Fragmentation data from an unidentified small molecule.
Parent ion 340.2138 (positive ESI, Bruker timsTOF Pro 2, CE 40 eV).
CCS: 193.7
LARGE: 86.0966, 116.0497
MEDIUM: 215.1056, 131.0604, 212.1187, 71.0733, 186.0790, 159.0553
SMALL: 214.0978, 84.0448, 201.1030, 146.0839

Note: [M+H]+ assumed; M = 340.2138 - 1.0073 = 339.2065 Da.
22 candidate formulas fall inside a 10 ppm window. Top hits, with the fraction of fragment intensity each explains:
C16H26FN5O2 -1.6 ppm, 80%
C19H25N5O +1.8 ppm, 100%
C17H30N3O2P -3.1 ppm, 80%
C16H29N5OS -8.1 ppm, 77%
The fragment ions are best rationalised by C19H25N5O (delta +1.8 ppm, RDBE 10).
Explained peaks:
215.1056 C12H13N3O+, loss of C7H13N2
212.1187 C13H14N3+, loss of C6H12N2O
131.0604 C8H7N2+, loss of C11H19N3O
86.0966 C5H12N+, loss of C14H14N4O
71.0733 C4H9N+, loss of C15H17N4O
Explained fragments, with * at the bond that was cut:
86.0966 *C(CC)N(C)C
What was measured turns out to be CCC(c1nc(-c2cccc(Cn3nc(C)cc3C)c2)no1)N(C)C, i.e. C19H25N5O.
